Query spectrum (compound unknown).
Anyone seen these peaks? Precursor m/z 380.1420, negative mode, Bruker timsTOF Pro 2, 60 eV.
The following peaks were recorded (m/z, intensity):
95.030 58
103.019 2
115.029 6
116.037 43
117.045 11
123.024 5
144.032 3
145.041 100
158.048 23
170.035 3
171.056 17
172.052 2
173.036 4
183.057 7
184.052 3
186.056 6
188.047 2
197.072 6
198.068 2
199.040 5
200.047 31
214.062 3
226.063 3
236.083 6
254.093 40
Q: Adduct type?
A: [M-H]-
Q: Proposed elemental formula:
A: C21H20FN3O3
Q: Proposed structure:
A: O=C(c1n[nH]c2ccccc2c1=O)N1CCC(OCc2ccc(F)cc2)CC1
Q: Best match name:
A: 3-{4-[(4-fluorophenyl)methoxy]piperidine-1-carbonyl}-1,4-dihydrocinnolin-4-one
